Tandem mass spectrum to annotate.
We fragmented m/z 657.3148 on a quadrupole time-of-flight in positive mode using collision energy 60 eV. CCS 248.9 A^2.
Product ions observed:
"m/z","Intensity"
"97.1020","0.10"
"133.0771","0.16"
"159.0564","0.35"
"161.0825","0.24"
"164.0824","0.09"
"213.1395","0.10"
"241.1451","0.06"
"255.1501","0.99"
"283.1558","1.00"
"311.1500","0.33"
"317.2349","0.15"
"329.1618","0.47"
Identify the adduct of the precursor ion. [2M+H]+
Neutral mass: 328.1535
Precursor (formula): C34H41N8O6+
Determine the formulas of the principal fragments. 329.1618 C17H21N4O3+, 311.1500 C17H19N4O2+, 283.1558 C16H19N4O+, 241.1451 C14H17N4+, 161.0825 C8H9N4+, 97.1020 C7H13+
Ion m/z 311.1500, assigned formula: C17H19N4O2+
Which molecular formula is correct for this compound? C17H20N4O3
Equivalents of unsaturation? 10
Detected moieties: carboxylic acid, amide, benzene ring
In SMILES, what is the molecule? O=C(CC1(C(=O)O)CCCCC1)Nc1cccc(-n2ccnn2)c1
